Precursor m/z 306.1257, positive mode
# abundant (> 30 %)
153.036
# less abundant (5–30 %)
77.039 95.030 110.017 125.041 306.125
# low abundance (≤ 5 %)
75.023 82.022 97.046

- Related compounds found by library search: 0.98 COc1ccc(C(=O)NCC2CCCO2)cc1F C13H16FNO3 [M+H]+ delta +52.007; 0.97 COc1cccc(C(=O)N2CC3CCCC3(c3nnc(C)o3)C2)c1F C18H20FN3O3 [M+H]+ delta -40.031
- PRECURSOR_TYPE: [M+H]+
- Formula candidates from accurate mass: C9H22Cl2FN5O (-0.4 ppm), C15H16FN3O3 (+2.8 ppm), C9H18F3N3O5 (-4.7 ppm), C10H17ClFN7O (+5.6 ppm), C10H19N5O4S (+8.7 ppm); 42 CHNOPSFCl formulas within 10 ppm
- what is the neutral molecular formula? C15H16FN3O3
- Connectivity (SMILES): COc1cccc(C(=O)N2CCC(c3nc(C)no3)C2)c1F
- Assigned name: 5-[1-(2-fluoro-3-methoxybenzoyl)pyrrolidin-3-yl]-3-methyl-1,2,4-oxadiazole
- MS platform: Bruker timsTOF Pro 2
- Collision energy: 20/40/60 eV combined
- CCS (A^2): 168.4
